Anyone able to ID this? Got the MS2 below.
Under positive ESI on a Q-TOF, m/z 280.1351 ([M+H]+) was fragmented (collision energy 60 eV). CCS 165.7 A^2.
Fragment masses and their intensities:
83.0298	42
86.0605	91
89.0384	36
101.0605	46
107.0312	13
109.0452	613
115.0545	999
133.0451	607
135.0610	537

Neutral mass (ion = [M+H]+): 280.1351 - 1.0073 = 279.1278 Da.
Even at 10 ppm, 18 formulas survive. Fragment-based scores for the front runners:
C8H18FN7OS +0.2 ppm, 58%
C15H18FNO3 +2.7 ppm, 100%
C13H15F2N5 -6.2 ppm, 95%
C18H17NO2 +6.8 ppm, 39%
C8H15F2N7O2 +8.2 ppm, 99%
We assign C15H18FNO3, which fits the MS/MS peaks best (+2.7 ppm; RDBE = 7).
The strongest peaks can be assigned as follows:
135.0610 C9H8F+, loss of C6H11NO3
133.0451 C9H6F+, loss of C6H13NO3
115.0545 C9H7+, loss of C6H12FNO3
109.0452 C7H6F+, loss of C8H13NO3; fluorobenzyl
86.0605 C4H8NO+, loss of C11H11FO2
Match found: C15H18FNO3 / O=C(CCCC(=O)NC1CCc2ccc(F)cc21)OC
